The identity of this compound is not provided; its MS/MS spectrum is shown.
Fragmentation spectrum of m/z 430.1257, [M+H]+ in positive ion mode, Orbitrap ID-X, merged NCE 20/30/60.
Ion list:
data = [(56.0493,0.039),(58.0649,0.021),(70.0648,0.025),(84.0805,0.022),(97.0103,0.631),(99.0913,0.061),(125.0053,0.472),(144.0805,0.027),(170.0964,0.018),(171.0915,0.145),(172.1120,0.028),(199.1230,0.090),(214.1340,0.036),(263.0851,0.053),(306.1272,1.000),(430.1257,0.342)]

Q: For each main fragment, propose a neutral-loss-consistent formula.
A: 306.1272 C15H20N3O2S+, 125.0053 C6H5OS+, 97.0103 C5H5S+
Q: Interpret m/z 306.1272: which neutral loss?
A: C6H4OS
Q: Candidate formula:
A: C21H23N3O3S2
Q: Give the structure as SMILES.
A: CC1=C(c2ccccc2)S(=O)(=O)N=C1N1CCCN(C(=O)Cc2cccs2)CC1
Q: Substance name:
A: 1-[4-(4-METHYL-1,1-DIOXIDO-5-PHENYL-3-ISOTHIAZOLYL)-1,4-DIAZEPAN-1-YL]-2-(2-THIENYL)ETHANONE
